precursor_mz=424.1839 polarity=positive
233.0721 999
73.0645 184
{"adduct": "[M+H-H2O]+", "neutral_mass": "441.1864", "formula": "C24H25F2N3O3", "precursor_ion": "C24H24F2N3O2+", "fragments": "233.0721 C12H10FN2O2+, 73.0645 C4H9O+", "smiles": "Cc1cc(-c2noc(CCC(=O)N3CCCC3CC(O)c3ccc(F)cc3)n2)ccc1F", "instrument": "Orbitrap ID-X", "collision_energy": "NCE 15"}
